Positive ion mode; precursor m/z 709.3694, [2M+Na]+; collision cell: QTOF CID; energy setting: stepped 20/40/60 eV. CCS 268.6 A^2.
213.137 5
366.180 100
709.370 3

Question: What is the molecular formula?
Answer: C19H25N3O3
Question: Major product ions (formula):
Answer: 213.137 C12H18N2Na+
Question: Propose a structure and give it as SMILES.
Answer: Cc1ccc(N(C(=O)CCN2C(=O)CCC2=O)C2CCCCC2)nc1
